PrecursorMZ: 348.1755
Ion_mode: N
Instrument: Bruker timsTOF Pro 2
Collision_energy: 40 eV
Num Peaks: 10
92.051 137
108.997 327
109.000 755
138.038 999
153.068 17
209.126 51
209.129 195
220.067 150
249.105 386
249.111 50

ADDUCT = [M-H]-
CANDIDATE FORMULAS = C18H27N3O2S (+1.1 ppm), C17H32ClNO2S (-4.2 ppm), C12H27ClF3N5O (-8.2 ppm), C13H25F2N7S (-9.3 ppm); 40 CHNOPSFCl formulas within 10 ppm
FORMULA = C18H27N3O2S
PRECURSOR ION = C18H26N3O2S-
FRAGMENTS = 209.129 C11H17N2O2-, 138.038 C7H8NS-, 109.000 C5H3NS-
SMILES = CCSc1cc(C(=O)N2CCCCC2C(=O)NC(C)(C)C)ccn1
NAME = N-tert-butyl-1-[2-(ethylsulfanyl)pyridine-4-carbonyl]piperidine-2-carboxamide
